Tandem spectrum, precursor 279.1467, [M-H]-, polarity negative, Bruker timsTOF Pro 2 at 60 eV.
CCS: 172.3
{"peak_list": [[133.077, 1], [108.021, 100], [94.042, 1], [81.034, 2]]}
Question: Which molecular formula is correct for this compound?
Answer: C13H20N4O3
Question: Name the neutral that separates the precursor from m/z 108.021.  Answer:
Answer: C9H17NO2
Question: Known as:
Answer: 2-methyl-N-{1-[(methylcarbamoyl)methyl]-1H-pyrazol-4-yl}oxane-3-carboxamide
Question: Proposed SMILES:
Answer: CNC(=O)Cn1cc(NC(=O)C2CCCOC2C)cn1
